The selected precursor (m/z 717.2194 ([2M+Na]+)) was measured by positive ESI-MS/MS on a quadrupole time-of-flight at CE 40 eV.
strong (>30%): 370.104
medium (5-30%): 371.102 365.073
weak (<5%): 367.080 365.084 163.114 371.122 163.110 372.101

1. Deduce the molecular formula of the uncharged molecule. C16H17F4NO3
2. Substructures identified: carboxylic acid, amide, benzene ring, trifluoromethyl, aryl fluoride
3. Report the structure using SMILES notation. O=C(O)CC1CCCN(C(=O)c2cc(F)cc(C(F)(F)F)c2)CC1
